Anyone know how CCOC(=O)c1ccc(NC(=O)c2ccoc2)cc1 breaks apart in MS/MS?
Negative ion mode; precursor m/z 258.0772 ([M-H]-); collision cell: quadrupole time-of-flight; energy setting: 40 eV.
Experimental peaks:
Abundant, above 30% of base peak | 91.0428 [C6H5N-],135.0329 [C7H5NO2-],164.0719 [C9H10NO2-]
Less abundant, 5-30% | 118.0311 [C7H4NO-],185.0482 [C11H7NO2-]
Low abundance, below 5% | 67.0187 [C4H3O-]
CCS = 161.5
